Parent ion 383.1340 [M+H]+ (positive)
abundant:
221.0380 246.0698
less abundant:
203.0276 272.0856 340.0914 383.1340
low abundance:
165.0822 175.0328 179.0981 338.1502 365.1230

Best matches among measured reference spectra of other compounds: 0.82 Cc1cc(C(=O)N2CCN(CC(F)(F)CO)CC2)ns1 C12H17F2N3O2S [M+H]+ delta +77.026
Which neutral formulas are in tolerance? C14H24ClF5N2S (-0.4 ppm), C14H27ClN4O2S2 (+0.9 ppm), C20H19FN4OS (+1.0 ppm), C19H24ClFN2OS (-3.8 ppm), C13H23ClF4N2O4 (-4.0 ppm); 69 CHNOPSFCl formulas within 5 ppm
Determine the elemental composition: C20H19FN4OS
Proposed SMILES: O=C(c1csc(Nc2ccccc2)n1)N1CCN(c2ccccc2F)CC1
Instrument: Orbitrap ID-X
Which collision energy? NCE 30%
